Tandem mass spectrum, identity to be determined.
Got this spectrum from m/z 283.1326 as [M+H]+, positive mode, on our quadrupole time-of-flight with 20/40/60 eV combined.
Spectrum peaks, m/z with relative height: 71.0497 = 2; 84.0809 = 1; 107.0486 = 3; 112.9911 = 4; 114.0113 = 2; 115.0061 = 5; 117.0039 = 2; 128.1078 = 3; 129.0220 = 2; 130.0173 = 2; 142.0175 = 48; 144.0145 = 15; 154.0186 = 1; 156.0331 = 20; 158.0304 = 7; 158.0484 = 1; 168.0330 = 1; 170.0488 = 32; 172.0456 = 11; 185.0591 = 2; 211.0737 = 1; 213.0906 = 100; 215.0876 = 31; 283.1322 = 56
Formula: C13H19ClN4O
Smiles: CCCC(=O)N1CCCN(c2ncc(Cl)cn2)CC1
Name: 1-[4-(5-chloropyrimidin-2-yl)-1,4-diazepan-1-yl]butan-1-one
